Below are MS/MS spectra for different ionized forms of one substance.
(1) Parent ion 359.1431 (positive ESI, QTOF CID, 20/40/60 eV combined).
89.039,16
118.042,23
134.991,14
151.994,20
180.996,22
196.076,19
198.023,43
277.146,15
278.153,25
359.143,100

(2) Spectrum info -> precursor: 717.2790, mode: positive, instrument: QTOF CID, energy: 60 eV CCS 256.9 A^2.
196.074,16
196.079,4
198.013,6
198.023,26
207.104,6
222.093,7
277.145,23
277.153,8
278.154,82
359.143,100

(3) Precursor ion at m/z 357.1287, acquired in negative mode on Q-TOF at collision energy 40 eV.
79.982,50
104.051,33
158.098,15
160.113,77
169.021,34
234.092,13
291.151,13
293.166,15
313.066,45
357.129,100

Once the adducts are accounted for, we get 358.1358 from 359.1431 as [M+H]+; 358.1359 from 717.2790 as [2M+H]+; 358.1360 from 357.1287 as [M-H]-.
What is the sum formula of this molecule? C19H22N2O3S
Which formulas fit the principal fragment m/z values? from the [2M+H]+ precursor, 359.143 C19H23N2O3S+, 278.154 C19H20NO+, 222.093 C12H16NOS+, 198.023 C8H8NO3S+
Any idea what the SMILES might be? Cc1ccc(S(N)(=O)=O)c(C(=O)N2CC(C(C)C)c3ccccc32)c1
